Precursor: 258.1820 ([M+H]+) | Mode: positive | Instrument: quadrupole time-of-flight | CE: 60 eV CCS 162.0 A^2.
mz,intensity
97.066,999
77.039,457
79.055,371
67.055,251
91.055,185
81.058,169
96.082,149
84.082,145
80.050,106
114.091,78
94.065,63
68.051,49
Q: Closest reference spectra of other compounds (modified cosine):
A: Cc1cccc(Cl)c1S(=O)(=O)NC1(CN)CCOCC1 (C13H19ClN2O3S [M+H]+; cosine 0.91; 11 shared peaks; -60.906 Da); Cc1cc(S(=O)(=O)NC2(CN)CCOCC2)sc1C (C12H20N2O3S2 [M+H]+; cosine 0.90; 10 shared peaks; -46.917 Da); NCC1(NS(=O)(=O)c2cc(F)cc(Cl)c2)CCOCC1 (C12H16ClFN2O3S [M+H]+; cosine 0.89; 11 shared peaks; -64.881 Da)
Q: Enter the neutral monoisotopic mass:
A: 257.1739
Q: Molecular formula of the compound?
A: C12H23N3O3
Q: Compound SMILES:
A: CC(C)NC(=O)NC(CC(N)=O)C1CCOCC1
Q: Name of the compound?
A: 3-(oxan-4-yl)-3-{[(propan-2-yl)carbamoyl]amino}propanamide
